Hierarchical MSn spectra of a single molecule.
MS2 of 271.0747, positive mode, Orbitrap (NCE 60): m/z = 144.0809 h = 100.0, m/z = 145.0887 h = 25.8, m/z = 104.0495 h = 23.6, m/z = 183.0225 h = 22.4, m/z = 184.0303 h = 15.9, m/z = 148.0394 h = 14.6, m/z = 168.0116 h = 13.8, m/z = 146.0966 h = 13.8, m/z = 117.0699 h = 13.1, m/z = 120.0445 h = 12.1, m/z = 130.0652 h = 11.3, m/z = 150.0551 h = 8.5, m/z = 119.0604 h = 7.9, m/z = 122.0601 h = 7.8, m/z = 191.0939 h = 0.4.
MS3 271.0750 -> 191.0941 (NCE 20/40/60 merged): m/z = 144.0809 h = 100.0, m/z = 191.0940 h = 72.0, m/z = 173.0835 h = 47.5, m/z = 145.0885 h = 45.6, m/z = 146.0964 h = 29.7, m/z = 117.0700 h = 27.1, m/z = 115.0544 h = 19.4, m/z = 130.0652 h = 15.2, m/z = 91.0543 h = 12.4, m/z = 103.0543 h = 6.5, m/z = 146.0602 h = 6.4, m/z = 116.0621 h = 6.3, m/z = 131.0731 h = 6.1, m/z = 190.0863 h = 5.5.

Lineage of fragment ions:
C11H15N2O4S+ -(H2NO2S)-> C11H13NO2+
Question: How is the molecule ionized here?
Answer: [M+H]+
Question: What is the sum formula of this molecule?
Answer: C11H14N2O4S
Question: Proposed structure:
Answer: C=CCN(C)c1ccc(S(N)(=O)=O)cc1C(=O)O
